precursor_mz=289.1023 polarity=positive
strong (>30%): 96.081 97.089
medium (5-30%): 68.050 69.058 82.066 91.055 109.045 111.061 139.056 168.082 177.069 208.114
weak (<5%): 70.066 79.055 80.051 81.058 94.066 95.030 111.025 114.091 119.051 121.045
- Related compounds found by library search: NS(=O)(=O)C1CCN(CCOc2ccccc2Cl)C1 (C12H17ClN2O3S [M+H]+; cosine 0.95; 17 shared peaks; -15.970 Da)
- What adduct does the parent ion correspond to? [M+H]+
- Anyone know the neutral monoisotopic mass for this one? 288.0944
- Formula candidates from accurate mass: C20H13FO (-0.1 ppm), C14H21ClO2S (-0.2 ppm), C12H17FN2O3S (+2.2 ppm), C11H19ClF2O4 (+3.6 ppm), C10H21ClO7 (-8.9 ppm); 44 CHNOPSFCl formulas within 10 ppm
- So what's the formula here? C12H17FN2O3S
- Proposed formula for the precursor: C12H18FN2O3S+
- What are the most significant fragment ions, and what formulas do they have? 177.069 C6H13N2O2S+; 97.089 C6H11N+; 96.081 C6H10N+; 82.066 C5H8N+; 69.058 C4H7N+
- Tentative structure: NS(=O)(=O)C1CCN(CCOc2ccc(F)cc2)C1
- Instrument: Bruker timsTOF Pro 2
- Collision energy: 40 eV
- Collision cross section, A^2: 166.9
